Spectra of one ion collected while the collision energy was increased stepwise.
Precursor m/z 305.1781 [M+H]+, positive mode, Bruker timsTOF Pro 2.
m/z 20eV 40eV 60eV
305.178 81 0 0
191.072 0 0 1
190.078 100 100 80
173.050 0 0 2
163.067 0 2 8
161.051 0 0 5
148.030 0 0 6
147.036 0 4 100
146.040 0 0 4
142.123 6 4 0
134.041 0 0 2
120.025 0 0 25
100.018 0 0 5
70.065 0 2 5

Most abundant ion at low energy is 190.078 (C10H9FN3+); at high energy it is 147.036 (C8H4FN2+).
FORMULA	C16H21FN4O
SMILES	c1cc2ncnc(NCCN3CCOCC3(C)C)c2cc1F
